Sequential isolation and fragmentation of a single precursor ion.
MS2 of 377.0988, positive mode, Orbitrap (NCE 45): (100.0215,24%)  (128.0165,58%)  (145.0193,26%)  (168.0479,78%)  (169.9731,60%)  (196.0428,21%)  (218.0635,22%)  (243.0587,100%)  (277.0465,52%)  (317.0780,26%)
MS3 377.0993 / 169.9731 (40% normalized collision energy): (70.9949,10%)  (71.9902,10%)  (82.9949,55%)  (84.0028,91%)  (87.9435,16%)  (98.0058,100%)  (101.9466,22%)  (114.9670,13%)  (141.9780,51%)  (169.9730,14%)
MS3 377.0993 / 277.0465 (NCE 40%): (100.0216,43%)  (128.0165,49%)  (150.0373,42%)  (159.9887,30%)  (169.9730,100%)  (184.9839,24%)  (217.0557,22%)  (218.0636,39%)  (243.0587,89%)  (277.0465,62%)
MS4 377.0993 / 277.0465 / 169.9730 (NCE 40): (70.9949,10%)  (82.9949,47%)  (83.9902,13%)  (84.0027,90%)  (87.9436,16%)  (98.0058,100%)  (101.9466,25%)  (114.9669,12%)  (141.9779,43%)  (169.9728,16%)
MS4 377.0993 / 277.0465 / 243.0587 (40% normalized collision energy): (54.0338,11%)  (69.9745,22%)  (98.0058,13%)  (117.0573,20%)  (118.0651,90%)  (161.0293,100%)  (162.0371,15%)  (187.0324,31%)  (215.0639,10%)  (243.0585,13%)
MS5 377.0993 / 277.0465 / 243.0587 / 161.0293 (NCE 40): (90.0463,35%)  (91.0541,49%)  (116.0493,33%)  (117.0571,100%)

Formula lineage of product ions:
C18H21N2O3S2+, minus C12H17NO2 gives C6H4NOS2+
C18H21N2O3S2+, minus C5H8O2 gives C13H13N2OS2+, minus C7H9N gives C6H4NOS2+
C18H21N2O3S2+, minus C5H8O2 gives C13H13N2OS2+, minus H2S gives C13H11N2OS+
1. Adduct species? [M+H]+
2. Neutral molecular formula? C18H20N2O3S2
3. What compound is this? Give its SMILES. CCC(Sc1nc2c(c(=O)n1-c1ccc(C)cc1)SCC2)C(=O)OC
